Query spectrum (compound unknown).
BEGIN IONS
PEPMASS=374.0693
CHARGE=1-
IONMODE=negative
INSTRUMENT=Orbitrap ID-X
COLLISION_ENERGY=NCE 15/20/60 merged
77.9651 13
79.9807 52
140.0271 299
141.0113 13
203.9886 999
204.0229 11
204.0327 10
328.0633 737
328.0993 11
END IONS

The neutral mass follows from [M+HCOO]- as 374.0693 - 44.9982 = 329.0711 Da.
formula_candidates=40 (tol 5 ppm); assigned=C12H16ClN5O2S; error=-0.7 ppm; rdbe=7
Assigned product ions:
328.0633 C12H15ClN5O2S-, loss of formic acid from the adduct (CH2O2)
203.9886 C7H7ClNO2S-, loss of C6H10N4O2
79.9807 H2NO2S-, loss of C13H15ClN4O2
Best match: [nH]1nc(N(C)C)nc1CNS(=O)(=O)c1ccc(Cl)c(C)c1 [C12H16ClN5O2S]
